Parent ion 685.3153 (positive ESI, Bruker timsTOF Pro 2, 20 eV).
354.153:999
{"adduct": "[2M+Na]+", "neutral_mass": "331.1644", "formula": "C16H21N5O3"}
